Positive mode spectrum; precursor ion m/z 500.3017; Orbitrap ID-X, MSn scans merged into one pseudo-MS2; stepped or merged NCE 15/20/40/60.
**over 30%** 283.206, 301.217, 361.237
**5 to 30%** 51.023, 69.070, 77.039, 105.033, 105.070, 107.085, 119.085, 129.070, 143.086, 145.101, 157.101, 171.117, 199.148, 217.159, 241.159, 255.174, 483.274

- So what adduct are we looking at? [M+NH4]+
- If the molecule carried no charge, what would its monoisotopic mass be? 482.2668
- What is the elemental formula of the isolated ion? C29H42NO6+
- Annotate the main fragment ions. 361.237 C22H33O4+; 301.217 C20H29O2+; 283.206 C20H27O+
- If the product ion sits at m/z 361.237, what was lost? C7H9NO2
- Substructure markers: 105.033 = benzoyl; 77.039 = phenyl
- Formula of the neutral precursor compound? C29H38O6
- What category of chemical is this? Lipids and lipid-like molecules > Prenol lipids > Diterpenoids
- What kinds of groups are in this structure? ester, ketone, alcohol, benzene ring
- Structural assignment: CC(=O)OC1C(OC(=O)c2ccccc2)C2C(C)(C)CC(=O)CC2(C)C23CCC(C)(C2)C(O)CC13
